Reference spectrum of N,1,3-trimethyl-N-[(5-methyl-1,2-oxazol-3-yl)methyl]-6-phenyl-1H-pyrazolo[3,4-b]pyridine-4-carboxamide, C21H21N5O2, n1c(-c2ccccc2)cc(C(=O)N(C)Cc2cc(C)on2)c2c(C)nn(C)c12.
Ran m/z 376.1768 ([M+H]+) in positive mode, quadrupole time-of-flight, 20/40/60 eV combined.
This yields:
mz 91.0545 intens 3; mz 127.0541 intens 2; mz 140.0500 intens 13; mz 154.0655 intens 5; mz 167.0683 intens 2; mz 179.0654 intens 2; mz 180.0812 intens 24; mz 181.0796 intens 8; mz 193.0830 intens 3; mz 195.0921 intens 4; mz 206.0740 intens 3; mz 207.0797 intens 7; mz 208.0870 intens 16; mz 221.0952 intens 3; mz 222.1032 intens 95; mz 250.0979 intens 47; mz 262.1218 intens 2; mz 281.1401 intens 3; mz 320.1507 intens 3; mz 376.1778 intens 100
